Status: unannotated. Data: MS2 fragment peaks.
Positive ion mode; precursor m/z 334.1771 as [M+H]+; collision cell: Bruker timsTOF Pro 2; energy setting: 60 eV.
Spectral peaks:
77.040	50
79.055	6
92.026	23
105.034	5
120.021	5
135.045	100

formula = C17H23N3O4
smiles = N1(C(=O)c2ccccc2OC)CCN(C2(C(N)=O)CCOC2)CC1
